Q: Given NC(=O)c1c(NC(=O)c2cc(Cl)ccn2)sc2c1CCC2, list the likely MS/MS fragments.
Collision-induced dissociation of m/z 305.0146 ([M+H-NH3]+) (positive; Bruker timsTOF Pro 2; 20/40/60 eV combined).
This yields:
{76.018 : 0.13 C5H2N+ | 111.995 : 1.00 C5H3ClN+ | 139.990 : 0.13 C6H3ClNO+ | 192.012 : 0.08 C9H6NO2S+ | 305.015 : 0.89 C14H10ClN2O2S+}
